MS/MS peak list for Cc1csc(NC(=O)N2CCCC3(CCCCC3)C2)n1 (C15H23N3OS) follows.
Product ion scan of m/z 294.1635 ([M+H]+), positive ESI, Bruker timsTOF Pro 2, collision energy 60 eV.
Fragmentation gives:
65.0388	7	C5H5+
67.0546	37	C5H7+
77.0389	19	C6H5+
79.0545	41	C6H7+
81.0702	76	C6H9+
82.0675	13
86.0602	12	C4H8NO+
91.0545	16	C7H7+
93.0703	27	C7H9+
95.0859	100	C7H11+
96.0807	28	C6H10N+
98.0602	10	C5H8NO+
100.0763	12	C5H10NO+
108.0807	10	C7H10N+
109.0882	9	C7H11N+
110.0967	7	C7H12N+
114.0012	16
134.0967	7	C9H12N+
141.0122	40	C5H5N2OS+
152.1439	7	C10H18N+
Ion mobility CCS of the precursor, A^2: 171.7
